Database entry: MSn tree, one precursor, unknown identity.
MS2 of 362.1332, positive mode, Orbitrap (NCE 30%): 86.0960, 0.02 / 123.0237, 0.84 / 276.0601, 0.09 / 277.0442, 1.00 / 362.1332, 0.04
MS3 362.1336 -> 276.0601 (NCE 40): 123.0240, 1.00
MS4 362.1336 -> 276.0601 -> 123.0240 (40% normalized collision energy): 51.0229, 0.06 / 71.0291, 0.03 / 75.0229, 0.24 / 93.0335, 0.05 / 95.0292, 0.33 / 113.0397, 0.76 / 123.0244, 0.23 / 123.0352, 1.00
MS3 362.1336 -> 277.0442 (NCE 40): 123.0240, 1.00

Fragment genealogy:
C18H21FN3O2S+ -(C5H10O)-> C13H11FN3OS+ -(C6H7N3S)-> C7H4FO+
C18H21FN3O2S+ -(C5H11N)-> C13H10FN2O2S+
1. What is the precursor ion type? [M+H]+
2. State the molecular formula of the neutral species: C18H20FN3O2S
3. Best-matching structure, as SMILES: O=C(CCc1csc(NC(=O)c2ccc(F)cc2)n1)NC1CCCC1
